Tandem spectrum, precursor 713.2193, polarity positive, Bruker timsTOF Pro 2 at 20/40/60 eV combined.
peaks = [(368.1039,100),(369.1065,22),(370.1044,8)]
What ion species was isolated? [2M+Na]+. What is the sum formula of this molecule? C17H19N3O3S. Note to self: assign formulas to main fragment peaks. 368.1039 C17H19N3NaO3S+. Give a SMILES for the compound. O=C(CSc1nccn1C1CC1)Nc1ccc2c(c1)OCCCO2.
